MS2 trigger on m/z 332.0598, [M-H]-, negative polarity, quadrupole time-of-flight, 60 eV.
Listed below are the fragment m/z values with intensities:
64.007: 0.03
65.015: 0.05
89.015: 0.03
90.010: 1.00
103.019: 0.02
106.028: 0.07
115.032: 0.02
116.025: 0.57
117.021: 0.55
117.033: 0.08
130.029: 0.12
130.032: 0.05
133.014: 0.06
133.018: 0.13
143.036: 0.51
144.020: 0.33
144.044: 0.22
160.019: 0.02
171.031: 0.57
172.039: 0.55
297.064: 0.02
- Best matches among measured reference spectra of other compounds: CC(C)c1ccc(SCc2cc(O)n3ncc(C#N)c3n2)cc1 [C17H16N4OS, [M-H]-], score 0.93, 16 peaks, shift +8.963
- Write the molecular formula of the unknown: C17H11N5OS
- Label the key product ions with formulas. 172.039 C8H4N4O-, 171.031 C8H3N4O-, 116.025 C6H2N3-
- Proposed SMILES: N#Cc1cnn2c(O)cc(CSc3ccnc4ccccc34)nc12
